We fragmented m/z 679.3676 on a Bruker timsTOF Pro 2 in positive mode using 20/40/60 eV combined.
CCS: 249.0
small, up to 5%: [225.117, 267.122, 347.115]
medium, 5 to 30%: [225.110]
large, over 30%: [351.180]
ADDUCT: [2M+Na]+
NEUTRAL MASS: 328.1899
FORMULA: C18H24N4O2
FRAGMENTS: 351.180 C18H24N4NaO2+
SMILES: CC(O)(CC(=O)N1CCCN(c2ncccc2C#N)CC1)C1CC1
